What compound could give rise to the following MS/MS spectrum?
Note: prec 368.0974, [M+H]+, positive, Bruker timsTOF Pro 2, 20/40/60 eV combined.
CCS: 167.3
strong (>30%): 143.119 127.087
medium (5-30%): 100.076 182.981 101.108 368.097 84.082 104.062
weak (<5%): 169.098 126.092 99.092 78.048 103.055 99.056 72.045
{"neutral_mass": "367.0895", "formula": "C16H22BrN3O2", "rdbe": "7", "smiles": "CC(=O)N1CCCN(C(=O)NCc2cc(C)ccc2Br)CC1", "name": "4-acetyl-N-[(2-bromo-5-methylphenyl)methyl]-1,4-diazepane-1-carboxamide"}
